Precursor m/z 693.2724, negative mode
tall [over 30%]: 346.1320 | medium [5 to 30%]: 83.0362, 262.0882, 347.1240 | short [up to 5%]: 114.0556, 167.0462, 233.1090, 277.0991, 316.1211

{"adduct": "[2M-H]-", "formula": "C16H18FN5O3", "fragments": "346.1320 C16H17FN5O3-; 262.0882 C14H13FNO3-; 83.0362 C2H3N4-", "name": "1-[3-(4-fluorophenyl)-2-(5-methyl-1H-1,2,3,4-tetrazol-1-yl)propanoyl]pyrrolidine-3-carboxylic acid", "smiles": "Cc1nnnn1C(Cc1ccc(F)cc1)C(=O)N1CCC(C(=O)O)C1", "instrument": "Bruker timsTOF Pro 2", "collision_energy": "40 eV", "ccs": "248.7"}
